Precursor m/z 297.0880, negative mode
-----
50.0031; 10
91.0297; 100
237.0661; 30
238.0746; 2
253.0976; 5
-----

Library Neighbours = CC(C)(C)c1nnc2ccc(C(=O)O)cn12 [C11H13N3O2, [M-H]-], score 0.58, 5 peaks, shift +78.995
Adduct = [M-H]-
Neutral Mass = 298.0954
Candidate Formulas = C16H14N2O4 (-0.3 ppm), C14H16F2N2OS (+0.5 ppm), C9H14N8O2S (-2.6 ppm), C11H23ClN2OS2 (+4.2 ppm); 23 CHNOPSFCl formulas within 5 ppm
Formula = C16H14N2O4
Fragments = 253.0976 C15H13N2O2-, 237.0661 C14H9N2O2-
Class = Organoheterocyclic compounds > Benzopyrans > 1-benzopyrans
Smiles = c1c(C(C)C)ccc2oc3nc(N)c(C(=O)O)cc3c(=O)c12
Name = amlexanox
Instrument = Orbitrap ID-X
Collision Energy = NCE 60%
